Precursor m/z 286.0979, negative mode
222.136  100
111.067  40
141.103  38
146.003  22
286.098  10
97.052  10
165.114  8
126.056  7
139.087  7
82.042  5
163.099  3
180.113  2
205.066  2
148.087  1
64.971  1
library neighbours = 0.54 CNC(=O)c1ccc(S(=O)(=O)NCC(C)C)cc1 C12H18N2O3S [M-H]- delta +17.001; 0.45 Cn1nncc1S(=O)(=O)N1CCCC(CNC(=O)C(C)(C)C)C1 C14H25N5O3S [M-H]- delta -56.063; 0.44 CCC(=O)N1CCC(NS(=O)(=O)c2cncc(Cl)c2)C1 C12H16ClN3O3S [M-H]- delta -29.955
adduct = [M-H]-
formula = C10H17N5O3S
fragments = 146.003 C3H4N3O2S-, 141.103 C7H13N2O-, 139.087 C7H11N2O-, 82.042 C3H4N3-
groups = amide, sulfonamide, piperidine
smiles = O=S(=O)(c1cnnn1C)N1CCCCC1C(=O)NC
instrument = Bruker timsTOF Pro 2
collision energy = 20 eV
ccs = 159.6
